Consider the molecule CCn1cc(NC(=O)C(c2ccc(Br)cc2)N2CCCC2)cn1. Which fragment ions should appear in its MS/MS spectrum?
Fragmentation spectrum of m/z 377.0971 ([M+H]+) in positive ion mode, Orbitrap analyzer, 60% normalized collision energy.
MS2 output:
238.0225(1000)
72.0806(470)
168.9646(403)
122.0711(282)
278.0287(262)
249.9972(215)
94.0398(202)
130.0775(125)
227.1053(123)
117.0571(108)
170.0711(89)
195.9754(89)
110.0711(86)
144.0680(74)
193.9599(74)
199.1102(64)
56.0494(63)
199.0740(63)
150.0660(57)
156.0679(57)
